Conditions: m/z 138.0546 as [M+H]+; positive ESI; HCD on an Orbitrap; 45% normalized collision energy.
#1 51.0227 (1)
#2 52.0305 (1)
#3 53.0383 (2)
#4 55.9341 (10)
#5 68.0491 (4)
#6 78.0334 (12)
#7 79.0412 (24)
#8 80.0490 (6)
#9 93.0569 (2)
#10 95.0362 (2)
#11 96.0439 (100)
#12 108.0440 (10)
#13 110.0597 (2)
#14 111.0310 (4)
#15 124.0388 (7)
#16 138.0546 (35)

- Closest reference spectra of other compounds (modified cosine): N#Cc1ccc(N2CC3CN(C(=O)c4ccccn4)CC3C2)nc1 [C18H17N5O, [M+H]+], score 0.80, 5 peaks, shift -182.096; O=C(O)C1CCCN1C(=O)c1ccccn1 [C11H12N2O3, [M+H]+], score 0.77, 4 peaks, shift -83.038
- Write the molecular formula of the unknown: C7H7NO2
- Precursor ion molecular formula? C7H8NO2+
- Annotate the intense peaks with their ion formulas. 124.0388 C6H6NO2+, 108.0440 C6H6NO+, 96.0439 C5H6NO+, 80.0490 C5H6N+, 79.0412 C5H5N+, 78.0334 C5H4N+
- Which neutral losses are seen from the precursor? CH2O (formaldehyde) to 108.0440
- Chemical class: Pyridinecarboxylic acids and derivatives
- What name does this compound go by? Methyl nicotinate
- Please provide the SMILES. COC(=O)c1cccnc1
- Producer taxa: Annona muricata
